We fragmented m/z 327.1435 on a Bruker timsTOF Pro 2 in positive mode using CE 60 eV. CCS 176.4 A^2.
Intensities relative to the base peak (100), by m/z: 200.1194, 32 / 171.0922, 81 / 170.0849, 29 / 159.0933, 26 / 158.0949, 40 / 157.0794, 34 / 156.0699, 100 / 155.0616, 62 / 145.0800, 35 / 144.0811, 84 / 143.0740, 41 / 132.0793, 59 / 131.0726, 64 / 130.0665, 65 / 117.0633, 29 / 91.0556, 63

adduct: [M+H]+
formula: C15H17F3N4O
smiles: Cc1ccc(-n2nc(NCC(=O)NCC(F)(F)F)cc2C)cc1
